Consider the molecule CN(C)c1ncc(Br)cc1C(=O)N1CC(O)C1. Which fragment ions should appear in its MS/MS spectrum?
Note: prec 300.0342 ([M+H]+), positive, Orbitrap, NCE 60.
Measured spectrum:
173.9553:999 119.0606:869 226.9820:652 198.9869:616 187.9709:401 157.9602:394 155.9445:383 171.9761:333
